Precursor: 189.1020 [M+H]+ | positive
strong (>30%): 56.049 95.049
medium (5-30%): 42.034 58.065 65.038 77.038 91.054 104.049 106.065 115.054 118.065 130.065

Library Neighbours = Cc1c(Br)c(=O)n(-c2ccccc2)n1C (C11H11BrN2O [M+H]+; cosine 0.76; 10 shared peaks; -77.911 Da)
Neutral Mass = 188.0950
Candidate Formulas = C11H12N2O (-1.3 ppm)
Formula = C11H12N2O
Precursor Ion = C11H13N2O+
Fragments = 77.038 C6H5+
Groups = benzene ring, pyrazole
Smiles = Cn1c(C)cc(=O)n1-c1ccccc1
Name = antipyrine
Main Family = Hominidae
Instrument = Orbitrap ID-X
Collision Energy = NCE 60
